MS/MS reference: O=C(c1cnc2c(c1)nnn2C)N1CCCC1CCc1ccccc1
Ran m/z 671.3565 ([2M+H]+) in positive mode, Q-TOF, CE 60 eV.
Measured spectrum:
**Tall** 133.041 336.183 161.047
**Medium** 91.055 202.124 117.071 308.177 150.067 107.062 162.068 174.128 135.056 98.062
**Short** 131.085
CCS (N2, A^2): 251.2
